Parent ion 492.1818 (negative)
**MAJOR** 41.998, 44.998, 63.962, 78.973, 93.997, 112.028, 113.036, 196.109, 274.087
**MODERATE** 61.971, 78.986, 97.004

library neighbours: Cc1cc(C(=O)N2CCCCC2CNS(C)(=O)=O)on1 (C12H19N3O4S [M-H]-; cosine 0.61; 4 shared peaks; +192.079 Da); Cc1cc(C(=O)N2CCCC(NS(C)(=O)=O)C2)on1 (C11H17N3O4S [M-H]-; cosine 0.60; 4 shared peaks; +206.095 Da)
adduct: [M+HCOO]-
neutral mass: 447.1828
candidate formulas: C13H28F6N5O3P (+0.5 ppm), C22H29N3O5S (+1.8 ppm), C19H36ClF2NO2S2 (-1.8 ppm), C20H31FNO7P (+3.1 ppm), C17H29F4N3O4S (+4.7 ppm); 83 CHNOPSFCl formulas within 5 ppm
formula: C22H29N3O5S
rdbe: 10
smiles: CCc1ccc(-c2ccc(C(=O)N(CC(=O)NC)CC3CCN(S(C)(=O)=O)C3)o2)cc1
instrument: Orbitrap ID-X, MSn scans merged into one pseudo-MS2
collision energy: merged NCE 15/20/40/60
